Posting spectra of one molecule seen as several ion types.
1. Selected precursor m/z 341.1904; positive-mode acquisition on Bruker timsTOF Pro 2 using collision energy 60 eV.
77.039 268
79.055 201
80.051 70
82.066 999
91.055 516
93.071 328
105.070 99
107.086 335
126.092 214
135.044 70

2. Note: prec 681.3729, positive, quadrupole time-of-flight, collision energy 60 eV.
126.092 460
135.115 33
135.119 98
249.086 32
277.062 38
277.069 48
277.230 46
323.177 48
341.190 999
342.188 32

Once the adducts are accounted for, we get 340.1831 from 341.1904 as [M+H]+, 340.1828 from 681.3729 as [2M+H]+.
Formula: C17H28N2O3S
Fragments: from the [M+H]+ precursor, 107.086 C8H11+; 93.071 C7H9+; 91.055 C7H7+; 82.066 C5H8N+; 77.039 C6H5+
Smiles: CC1(C)C2CCC13CS(=O)(=O)N(CC1CCNC(=O)CC1)C3C2
